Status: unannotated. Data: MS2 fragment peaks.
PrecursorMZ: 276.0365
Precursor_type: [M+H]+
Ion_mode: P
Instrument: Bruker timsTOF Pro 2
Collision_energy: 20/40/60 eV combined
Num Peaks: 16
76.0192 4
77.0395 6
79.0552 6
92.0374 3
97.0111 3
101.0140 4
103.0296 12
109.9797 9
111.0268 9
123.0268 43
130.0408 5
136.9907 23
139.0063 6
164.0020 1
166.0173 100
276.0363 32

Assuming [M+H]+, what neutral mass results? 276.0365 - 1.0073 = 275.0292 Da.
37 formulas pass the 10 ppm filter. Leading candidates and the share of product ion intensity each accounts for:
C11H9N5S2 -2.6 ppm, 100%
C13H10ClN3S +3.0 ppm, 100%
C12H15Cl2NS -3.6 ppm, 100%
Fragments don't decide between C13H10ClN3S and C11H9N5S2 here. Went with C13H10ClN3S (+3.0 ppm, RDBE 10).
What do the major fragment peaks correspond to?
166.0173 C7H5ClN3+, loss of C6H6S
139.0063 C6H4ClN2+, loss of C7H7NS
136.9907 C6H2ClN2+, loss of C7H9NS
123.0268 C7H7S+, loss of C6H4ClN3
111.0268 C6H7S+, loss of C7H4ClN3
109.9797 C5HClN+, loss of C8H10N2S
103.0296 C6H3N2+, loss of C7H8ClNS
Hence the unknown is N#Cc1cnc(N2CCc3sccc3C2)c(Cl)c1, corresponding to C13H10ClN3S.
